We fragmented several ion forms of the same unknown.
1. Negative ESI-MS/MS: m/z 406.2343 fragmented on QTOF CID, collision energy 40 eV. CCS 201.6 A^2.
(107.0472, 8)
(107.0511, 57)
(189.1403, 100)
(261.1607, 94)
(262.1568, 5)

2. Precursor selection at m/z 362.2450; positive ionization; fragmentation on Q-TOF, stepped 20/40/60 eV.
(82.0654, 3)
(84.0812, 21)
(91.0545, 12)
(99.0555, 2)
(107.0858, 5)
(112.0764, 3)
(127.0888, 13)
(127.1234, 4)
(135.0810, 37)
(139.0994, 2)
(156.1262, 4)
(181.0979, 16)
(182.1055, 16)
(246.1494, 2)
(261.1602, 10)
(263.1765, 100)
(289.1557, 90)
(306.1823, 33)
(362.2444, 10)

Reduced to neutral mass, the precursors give 361.2361 from 406.2343 as [M+HCOO]-; 361.2377 from 362.2450 as [M+H]+.
Formula	C20H31N3O3
Fragments	from the [M+H]+ precursor, 306.1823 C16H24N3O3+; 289.1557 C16H21N2O3+; 263.1765 C15H23N2O2+; 135.0810 C9H11O+; 84.0812 C5H10N+
Smiles	Cc1cccc(OC(C)C(=O)NC2CCN(C(=O)NC(C)(C)C)CC2)c1
